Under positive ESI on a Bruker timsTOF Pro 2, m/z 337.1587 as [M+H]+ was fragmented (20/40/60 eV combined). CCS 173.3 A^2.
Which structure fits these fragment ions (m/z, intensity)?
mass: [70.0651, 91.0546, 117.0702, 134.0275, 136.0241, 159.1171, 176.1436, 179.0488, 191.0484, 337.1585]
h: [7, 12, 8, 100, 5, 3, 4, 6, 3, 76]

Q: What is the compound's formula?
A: C17H24N2O3S
Q: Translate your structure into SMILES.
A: O=C(CN1CCCS1(=O)=O)N1CCCCC1Cc1ccccc1
